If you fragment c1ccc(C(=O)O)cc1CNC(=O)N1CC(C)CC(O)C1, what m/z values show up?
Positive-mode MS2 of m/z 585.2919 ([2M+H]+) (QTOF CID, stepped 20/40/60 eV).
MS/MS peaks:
# tall [> 30 %]
293.1495
# medium [5–30 %]
98.0976
CCS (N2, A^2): 280.0
